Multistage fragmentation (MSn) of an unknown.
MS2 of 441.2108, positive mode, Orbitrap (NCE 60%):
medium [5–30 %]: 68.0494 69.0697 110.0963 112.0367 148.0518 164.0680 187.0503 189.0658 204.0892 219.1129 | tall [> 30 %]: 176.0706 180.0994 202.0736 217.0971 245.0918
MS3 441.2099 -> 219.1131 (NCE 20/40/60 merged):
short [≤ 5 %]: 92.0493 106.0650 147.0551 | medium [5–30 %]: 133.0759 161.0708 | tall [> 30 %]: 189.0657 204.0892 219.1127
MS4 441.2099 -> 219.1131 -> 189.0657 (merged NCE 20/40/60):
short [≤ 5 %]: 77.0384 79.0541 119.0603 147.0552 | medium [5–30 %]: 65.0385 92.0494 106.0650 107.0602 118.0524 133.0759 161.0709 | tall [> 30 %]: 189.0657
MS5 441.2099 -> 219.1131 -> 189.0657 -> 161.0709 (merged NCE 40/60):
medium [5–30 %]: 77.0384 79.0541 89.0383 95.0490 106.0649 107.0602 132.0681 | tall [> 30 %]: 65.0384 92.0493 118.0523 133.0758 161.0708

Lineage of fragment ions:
C21H28F3N4O3+ -(C9H13F3N2O)-> C12H15N2O2+ -(C2H6)-> C10H9N2O2+ -(CO)-> C9H9N2O+
Ionization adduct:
[M+H]+
Molecular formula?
C21H27F3N4O3
Connectivity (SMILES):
COc1ccc(OC)c(-c2cc(C(=O)NCC3CCN(CC(F)(F)F)CC3)n(C)n2)c1
